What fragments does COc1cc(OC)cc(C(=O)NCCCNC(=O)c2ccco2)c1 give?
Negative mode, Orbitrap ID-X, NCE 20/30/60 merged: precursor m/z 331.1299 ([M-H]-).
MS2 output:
mz,intensity,formula
41.998,62,CNO-
49.008,3,C4H-
67.018,13,C4H3O-
237.123,3,C12H17N2O3-
263.103,16,C13H15N2O4-
331.130,100,C17H19N2O5-
